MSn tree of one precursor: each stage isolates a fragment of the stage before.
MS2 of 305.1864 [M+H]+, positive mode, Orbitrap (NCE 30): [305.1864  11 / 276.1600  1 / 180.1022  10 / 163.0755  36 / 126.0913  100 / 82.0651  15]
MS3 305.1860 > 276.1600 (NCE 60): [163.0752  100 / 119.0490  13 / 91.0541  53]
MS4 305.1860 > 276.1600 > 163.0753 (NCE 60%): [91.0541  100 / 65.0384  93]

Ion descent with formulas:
C17H25N2O3+ -(CH3N)-> C16H22NO3+ -(C6H11NO)-> C10H11O2+
1. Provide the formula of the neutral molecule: C17H24N2O3
2. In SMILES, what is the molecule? O=C(CCC1CCNC1)NCCc1ccc2c(c1)OCCO2
